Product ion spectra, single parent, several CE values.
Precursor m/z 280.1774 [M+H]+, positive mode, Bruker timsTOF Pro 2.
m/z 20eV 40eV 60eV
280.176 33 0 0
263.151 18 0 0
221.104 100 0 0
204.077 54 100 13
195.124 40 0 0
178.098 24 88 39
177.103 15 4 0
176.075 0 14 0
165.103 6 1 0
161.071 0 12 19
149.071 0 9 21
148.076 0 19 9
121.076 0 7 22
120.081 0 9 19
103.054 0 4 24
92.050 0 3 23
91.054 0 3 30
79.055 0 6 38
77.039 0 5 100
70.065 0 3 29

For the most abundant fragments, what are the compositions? 263.151 C13H19N4O2+, 221.104 C10H13N4O2+, 204.077 C10H10N3O2+, 195.124 C9H15N4O+, 178.098 C9H12N3O+, 161.071 C9H9N2O+, 149.071 C8H9N2O+, 148.076 C9H10NO+. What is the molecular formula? C13H21N5O2. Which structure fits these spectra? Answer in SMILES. CC(C)NC(=O)N1CCCC(c2cc(C(N)=O)[nH]n2)C1.
